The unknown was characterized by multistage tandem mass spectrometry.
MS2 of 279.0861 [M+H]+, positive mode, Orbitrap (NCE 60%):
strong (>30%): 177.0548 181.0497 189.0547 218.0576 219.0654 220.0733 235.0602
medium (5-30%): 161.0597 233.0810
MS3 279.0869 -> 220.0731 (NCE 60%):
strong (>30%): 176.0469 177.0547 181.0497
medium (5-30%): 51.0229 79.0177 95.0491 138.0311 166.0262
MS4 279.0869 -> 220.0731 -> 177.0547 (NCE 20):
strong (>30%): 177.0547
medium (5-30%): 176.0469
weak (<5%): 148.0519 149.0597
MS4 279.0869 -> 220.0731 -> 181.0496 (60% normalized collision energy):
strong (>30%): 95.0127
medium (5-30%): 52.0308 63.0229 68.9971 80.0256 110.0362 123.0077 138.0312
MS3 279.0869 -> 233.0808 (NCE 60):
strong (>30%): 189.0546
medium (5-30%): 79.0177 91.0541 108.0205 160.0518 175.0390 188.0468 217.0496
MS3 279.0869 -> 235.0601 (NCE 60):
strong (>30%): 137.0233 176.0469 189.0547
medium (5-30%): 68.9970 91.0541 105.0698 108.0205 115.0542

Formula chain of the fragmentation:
C14H15O6+ -(C2H3O2)-> C12H12O4+ -(C2H3O)-> C10H9O3+
C14H15O6+ -(C2H3O2)-> C12H12O4+ -(C3H3)-> C9H9O4+
C14H15O6+ -(CH2O2)-> C13H13O4+
C14H15O6+ -(C2H4O)-> C12H11O5+
formula: C14H14O6
smiles: COc1cc(OC)c2c(=O)cc(CCC(=O)O)oc2c1
